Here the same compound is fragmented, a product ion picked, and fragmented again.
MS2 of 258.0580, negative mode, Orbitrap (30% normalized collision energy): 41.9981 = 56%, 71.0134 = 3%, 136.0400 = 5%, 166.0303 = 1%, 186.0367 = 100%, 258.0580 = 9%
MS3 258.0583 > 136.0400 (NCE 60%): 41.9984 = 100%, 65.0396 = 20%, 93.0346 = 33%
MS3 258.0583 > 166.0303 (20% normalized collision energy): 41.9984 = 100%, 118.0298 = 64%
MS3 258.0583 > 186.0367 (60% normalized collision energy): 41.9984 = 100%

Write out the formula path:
C11H10F2NO4- -(C4H4F2O2)-> C7H6NO2-
C11H10F2NO4- -(C3H4O2)-> C8H6F2NO2-
1. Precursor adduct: [M-H]-
2. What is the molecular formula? C11H11F2NO4
3. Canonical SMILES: O=C(O)CCNC(=O)c1cccc(OC(F)F)c1
